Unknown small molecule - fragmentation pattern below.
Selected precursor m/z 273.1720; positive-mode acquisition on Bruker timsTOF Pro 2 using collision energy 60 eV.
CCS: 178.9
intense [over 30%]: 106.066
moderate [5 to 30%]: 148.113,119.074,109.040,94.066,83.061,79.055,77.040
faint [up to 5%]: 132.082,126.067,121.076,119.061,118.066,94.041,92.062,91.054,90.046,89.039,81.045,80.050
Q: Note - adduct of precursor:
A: [M+H]+
Q: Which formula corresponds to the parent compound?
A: C15H20N4O
Q: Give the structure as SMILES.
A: CCCNc1ccc(CNC(=O)c2ccnn2C)cc1
Q: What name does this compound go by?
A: 1-methyl-N-{[4-(propylamino)phenyl]methyl}-1H-pyrazole-5-carboxamide
